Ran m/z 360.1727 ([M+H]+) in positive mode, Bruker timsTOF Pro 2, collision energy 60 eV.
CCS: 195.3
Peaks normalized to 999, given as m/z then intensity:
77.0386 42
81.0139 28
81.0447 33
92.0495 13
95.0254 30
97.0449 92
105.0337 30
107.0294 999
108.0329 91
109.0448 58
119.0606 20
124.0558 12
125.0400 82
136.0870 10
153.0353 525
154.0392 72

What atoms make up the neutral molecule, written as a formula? C19H22FN3O3. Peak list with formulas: 153.0353 C8H6FO2+; 125.0400 C7H6FO+; 109.0448 C7H6F+; 107.0294 C7H4F+; 105.0337 C7H5O+; 97.0449 C6H6F+; 81.0447 C4H5N2+; 77.0386 C6H5+. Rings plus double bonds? 10. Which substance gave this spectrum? N-[(2R,3S)-2-[1-(cyclopropylmethyl)-1H-pyrazol-4-yl]oxolan-3-yl]-3-fluoro-4-(hydroxymethyl)benzamide. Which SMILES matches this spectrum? O=C(NC1CCOC1c1cnn(CC2CC2)c1)c1ccc(CO)c(F)c1.
